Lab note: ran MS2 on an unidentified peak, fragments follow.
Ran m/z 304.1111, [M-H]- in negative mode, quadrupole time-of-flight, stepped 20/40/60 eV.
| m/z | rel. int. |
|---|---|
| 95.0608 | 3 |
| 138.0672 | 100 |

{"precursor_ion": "C15H15FN3O3-", "fragments": "138.0672 C6H8N3O-; 95.0608 C5H7N2-", "formula": "C15H16FN3O3", "smiles": "CCn1cc(C(=O)NCC(C(=O)O)c2ccc(F)cc2)cn1"}
